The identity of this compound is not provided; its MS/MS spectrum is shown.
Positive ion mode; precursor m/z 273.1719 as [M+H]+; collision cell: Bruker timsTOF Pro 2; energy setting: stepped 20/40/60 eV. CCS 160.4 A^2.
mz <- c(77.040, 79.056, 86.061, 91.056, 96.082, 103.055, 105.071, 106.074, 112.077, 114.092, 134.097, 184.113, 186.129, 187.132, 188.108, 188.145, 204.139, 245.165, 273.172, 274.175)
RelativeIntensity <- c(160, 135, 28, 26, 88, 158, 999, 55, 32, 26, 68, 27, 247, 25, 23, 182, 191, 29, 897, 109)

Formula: C15H20N4O
Smiles: c1cccc(CCN2CCC(O)(Cn3ccnn3)C2)c1
